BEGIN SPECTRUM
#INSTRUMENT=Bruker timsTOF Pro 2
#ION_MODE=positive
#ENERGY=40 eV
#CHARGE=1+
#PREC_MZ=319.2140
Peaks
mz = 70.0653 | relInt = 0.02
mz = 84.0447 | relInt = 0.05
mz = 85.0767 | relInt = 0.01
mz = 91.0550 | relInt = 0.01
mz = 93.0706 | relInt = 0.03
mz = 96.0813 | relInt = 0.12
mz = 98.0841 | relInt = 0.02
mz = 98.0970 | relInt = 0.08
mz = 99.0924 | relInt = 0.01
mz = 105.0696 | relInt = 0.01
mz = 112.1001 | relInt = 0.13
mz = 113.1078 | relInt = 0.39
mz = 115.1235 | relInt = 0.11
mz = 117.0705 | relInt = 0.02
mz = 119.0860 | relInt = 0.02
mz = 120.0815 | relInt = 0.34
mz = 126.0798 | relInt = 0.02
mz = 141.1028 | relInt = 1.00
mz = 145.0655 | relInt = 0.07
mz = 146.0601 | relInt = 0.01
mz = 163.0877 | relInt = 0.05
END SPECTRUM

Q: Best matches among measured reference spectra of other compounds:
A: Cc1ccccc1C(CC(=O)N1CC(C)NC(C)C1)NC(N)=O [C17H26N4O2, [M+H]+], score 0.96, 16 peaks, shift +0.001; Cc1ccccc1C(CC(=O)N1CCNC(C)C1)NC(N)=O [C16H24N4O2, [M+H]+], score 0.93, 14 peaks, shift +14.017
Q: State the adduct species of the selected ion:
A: [M+H]+
Q: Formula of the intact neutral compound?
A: C17H26N4O2
Q: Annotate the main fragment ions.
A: 145.0655 C10H9O+; 141.1028 C7H13N2O+; 120.0815 C8H10N+; 115.1235 C6H15N2+; 113.1078 C6H13N2+; 112.1001 C6H12N2+; 98.0970 C6H12N+; 96.0813 C6H10N+
Q: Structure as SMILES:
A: Cc1cccc(C(CC(=O)N2CC(C)NC(C)C2)NC(N)=O)c1
